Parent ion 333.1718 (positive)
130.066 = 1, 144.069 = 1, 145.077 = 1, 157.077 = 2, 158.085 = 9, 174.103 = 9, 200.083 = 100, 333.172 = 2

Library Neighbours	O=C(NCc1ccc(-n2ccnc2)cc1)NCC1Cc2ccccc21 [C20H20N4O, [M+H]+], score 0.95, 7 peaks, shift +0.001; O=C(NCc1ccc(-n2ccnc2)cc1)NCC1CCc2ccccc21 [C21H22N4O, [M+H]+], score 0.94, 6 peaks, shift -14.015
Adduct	[M+H]+
Neutral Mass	332.1637
Formula	C20H20N4O
Fragments	200.083 C11H10N3O+, 174.103 C10H12N3+, 158.085 C10H10N2+
Smiles	O=C(NCc1ccc(-n2ccnc2)cc1)NC1Cc2ccccc2C1
Instrument	Bruker timsTOF Pro 2
Collision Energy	40 eV
Ccs	197.6
